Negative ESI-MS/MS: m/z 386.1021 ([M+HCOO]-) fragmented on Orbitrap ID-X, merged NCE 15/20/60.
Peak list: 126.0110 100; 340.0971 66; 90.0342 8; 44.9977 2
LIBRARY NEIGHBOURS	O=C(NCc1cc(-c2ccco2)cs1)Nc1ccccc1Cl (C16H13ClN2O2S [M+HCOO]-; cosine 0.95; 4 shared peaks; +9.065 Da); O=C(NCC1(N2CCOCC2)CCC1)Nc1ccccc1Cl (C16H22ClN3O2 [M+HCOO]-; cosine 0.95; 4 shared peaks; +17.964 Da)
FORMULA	C17H16ClN5O
PRECURSOR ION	C18H17ClN5O3-
FRAGMENTS	340.0971 C17H15ClN5O-; 126.0110 C6H5ClN-; 90.0342 C6H4N-
SMILES	Cn1nc(-c2ccccn2)cc1CNC(=O)Nc1ccccc1Cl
